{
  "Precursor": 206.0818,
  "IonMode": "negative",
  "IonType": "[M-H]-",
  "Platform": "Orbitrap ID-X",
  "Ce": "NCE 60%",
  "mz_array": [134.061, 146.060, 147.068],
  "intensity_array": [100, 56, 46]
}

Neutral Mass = 207.0895
Precursor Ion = C11H12NO3-
Fragments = 147.068 C9H9NO-; 146.060 C9H8NO-; 134.061 C8H8NO-
Formula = C11H13NO3
Rdbe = 6
Groups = carboxylic acid; pyridine
Name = 2-methyl-1-oxo-1,2,5,6,7,8-hexahydroisoquinoline-4-carboxylic acid
Smiles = Cn1cc(C(=O)O)c2c(c1=O)CCCC2
